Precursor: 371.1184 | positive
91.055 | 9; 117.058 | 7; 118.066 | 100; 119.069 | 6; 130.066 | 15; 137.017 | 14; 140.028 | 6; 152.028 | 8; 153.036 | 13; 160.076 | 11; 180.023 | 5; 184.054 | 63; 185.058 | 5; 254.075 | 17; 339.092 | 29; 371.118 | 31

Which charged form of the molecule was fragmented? [M+H]+
Neutral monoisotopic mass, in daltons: 370.1100
Write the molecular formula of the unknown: C18H18N4O3S
Which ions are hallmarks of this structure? 91.055 = benzyl/tropylium
Structural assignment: COCc1nc(Cc2noc(C3Cc4ccccc4N3C(C)=O)n2)cs1
Instrument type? Bruker timsTOF Pro 2
Which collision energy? stepped 20/40/60 eV
CCS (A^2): 182.2
